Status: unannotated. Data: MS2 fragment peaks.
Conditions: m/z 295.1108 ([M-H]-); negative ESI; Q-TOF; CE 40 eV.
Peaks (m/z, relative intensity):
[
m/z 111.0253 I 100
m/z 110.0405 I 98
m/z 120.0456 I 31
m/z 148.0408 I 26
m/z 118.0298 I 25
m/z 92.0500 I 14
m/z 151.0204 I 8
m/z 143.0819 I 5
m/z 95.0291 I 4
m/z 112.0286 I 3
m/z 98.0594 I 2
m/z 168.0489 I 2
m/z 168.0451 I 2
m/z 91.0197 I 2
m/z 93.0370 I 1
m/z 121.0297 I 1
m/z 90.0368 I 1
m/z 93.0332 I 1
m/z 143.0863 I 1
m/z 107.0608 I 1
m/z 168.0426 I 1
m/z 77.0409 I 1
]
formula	C14H17FN2O4
smiles	NC(=O)C1(O)CCN(C(=O)COc2ccccc2F)CC1
name	1-[2-(2-fluorophenoxy)acetyl]-4-hydroxypiperidine-4-carboxamide
